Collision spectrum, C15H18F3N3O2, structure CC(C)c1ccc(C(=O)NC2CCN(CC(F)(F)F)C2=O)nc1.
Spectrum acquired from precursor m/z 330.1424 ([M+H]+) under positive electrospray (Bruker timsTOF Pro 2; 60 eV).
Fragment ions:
{"x": [147.093, 132.068, 120.081, 118.066, 110.022, 103.055, 93.070, 92.052, 92.031, 91.055, 83.011, 77.040],
 "relInt": [9.9, 11.0, 100.0, 11.0, 22.7, 23.7, 88.0, 19.8, 9.3, 71.6, 9.8, 72.2]}
Collision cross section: 176.2
